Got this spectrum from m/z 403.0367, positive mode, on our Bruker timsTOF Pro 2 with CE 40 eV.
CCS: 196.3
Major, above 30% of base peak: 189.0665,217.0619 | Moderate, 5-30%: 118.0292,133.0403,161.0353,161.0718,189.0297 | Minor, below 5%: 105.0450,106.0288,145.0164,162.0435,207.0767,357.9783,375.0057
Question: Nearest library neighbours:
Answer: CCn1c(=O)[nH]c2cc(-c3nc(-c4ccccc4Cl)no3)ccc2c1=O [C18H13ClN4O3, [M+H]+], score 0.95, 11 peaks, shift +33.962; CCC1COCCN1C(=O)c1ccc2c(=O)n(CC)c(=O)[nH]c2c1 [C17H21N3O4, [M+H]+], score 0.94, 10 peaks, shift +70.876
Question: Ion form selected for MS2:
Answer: [M+H]+
Question: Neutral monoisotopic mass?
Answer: 402.0286
Question: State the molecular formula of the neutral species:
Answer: C18H12Cl2N4O3
Question: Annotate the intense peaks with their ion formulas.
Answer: 357.9783 C16H6Cl2N3O3+, 189.0665 C10H9N2O2+, 161.0718 C9H9N2O+, 161.0353 C8H5N2O2+, 133.0403 C7H5N2O+
Question: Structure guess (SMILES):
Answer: CCn1c(=O)[nH]c2cc(-c3nc(-c4c(Cl)cccc4Cl)no3)ccc2c1=O
